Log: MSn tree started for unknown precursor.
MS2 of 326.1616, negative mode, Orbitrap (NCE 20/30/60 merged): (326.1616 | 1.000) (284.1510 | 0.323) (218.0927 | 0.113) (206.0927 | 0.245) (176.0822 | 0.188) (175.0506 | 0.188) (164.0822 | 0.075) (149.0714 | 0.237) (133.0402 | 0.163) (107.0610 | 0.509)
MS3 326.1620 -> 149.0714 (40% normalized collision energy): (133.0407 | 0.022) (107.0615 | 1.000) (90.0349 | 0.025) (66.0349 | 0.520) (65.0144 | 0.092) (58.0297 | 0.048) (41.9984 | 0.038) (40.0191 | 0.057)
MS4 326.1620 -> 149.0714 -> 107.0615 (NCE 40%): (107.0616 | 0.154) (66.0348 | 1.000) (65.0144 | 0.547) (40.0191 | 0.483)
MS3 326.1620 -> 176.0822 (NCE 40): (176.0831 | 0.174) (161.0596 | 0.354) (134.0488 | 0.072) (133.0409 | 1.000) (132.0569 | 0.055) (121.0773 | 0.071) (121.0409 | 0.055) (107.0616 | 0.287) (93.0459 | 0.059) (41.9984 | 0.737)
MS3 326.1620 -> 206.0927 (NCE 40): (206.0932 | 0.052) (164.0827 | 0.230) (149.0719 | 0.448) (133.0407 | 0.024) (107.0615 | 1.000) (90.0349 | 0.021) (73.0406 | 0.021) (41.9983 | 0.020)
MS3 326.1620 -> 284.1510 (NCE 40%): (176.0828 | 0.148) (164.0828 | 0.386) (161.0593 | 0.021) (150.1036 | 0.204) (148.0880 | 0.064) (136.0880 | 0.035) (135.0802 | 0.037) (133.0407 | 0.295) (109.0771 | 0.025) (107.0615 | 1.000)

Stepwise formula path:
C17H20N5O2- -(C9H11N3O)-> C8H9N2O- -(C2H2O)-> C6H7N2-
C17H20N5O2- -(C8H10N2O)-> C9H10N3O-
C17H20N5O2- -(C7H8N2)-> C10H12N3O2-
C17H20N5O2- -(C2H2O)-> C15H18N5O-
Q: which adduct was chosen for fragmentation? [M-H]-
Identify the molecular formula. C17H21N5O2
What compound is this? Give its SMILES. CC(=O)Nc1cccc(NC(=O)CN2Cc3cn[nH]c3C(C)C2)c1
